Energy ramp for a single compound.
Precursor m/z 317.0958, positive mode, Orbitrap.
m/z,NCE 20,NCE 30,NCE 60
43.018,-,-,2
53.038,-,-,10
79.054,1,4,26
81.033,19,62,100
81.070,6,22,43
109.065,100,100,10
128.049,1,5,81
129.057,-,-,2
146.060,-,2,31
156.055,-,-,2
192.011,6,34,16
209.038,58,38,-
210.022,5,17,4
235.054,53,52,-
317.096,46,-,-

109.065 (C7H9O+) dominates at low energy and 81.033 (C5H5O+) at high energy.
Which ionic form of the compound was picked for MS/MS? [M+H]+
What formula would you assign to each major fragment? 235.054 C11H11N2O2S+; 209.038 C9H9N2O2S+; 192.011 C9H6NO2S+; 128.049 C9H6N+; 109.065 C7H9O+; 81.070 C6H9+; 81.033 C5H5O+; 79.054 C6H7+
What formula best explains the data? C16H16N2O3S
Which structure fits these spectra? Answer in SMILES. CC(Cc1ccoc1)NS(=O)(=O)c1cccc2cccnc12
